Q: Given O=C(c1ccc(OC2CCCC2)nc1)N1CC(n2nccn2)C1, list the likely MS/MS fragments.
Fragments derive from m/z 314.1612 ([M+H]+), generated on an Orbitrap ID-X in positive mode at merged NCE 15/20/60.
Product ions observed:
314.1617|4 (C16H20N5O2+)
246.0988|100 (C11H12N5O2+)
151.0499|26 (C7H7N2O2+)
125.0819|3 (C5H9N4+)
124.0390|8 (C6H6NO2+)
123.0550|3 (C6H7N2O+)
122.0234|35 (C6H4NO2+)
106.0285|3 (C6H4NO+)
95.0364|2 (C5H5NO+)
56.0494|2 (C3H6N+)
